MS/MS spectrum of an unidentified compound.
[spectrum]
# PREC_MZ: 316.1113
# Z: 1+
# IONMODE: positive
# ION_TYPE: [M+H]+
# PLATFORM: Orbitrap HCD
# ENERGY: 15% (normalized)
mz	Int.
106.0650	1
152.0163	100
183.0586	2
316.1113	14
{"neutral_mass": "315.1041", "precursor_ion": "C16H18N3O2S+", "fragments": "152.0163 C7H6NOS+", "formula": "C16H17N3O2S", "rdbe": "10", "groups": "amide; thioether; benzene ring; pyridine", "smiles": "CNC(=O)Cc1ccc(NC(=O)c2cccnc2SC)cc1"}
